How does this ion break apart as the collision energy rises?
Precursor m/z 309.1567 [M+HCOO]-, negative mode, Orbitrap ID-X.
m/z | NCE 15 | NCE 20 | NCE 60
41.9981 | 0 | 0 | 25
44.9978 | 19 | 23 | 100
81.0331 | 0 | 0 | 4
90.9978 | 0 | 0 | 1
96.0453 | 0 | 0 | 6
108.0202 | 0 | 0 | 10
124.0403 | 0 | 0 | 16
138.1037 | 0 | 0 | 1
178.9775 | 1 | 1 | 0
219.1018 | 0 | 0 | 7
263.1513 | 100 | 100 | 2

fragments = 263.1513 C13H19N4O2-; 124.0403 C6H6NO2-; 41.9981 CNO-
formula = C13H20N4O2
smiles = c1(NC(=O)C2CCNC(=O)C2)cnn(CC(C)C)c1
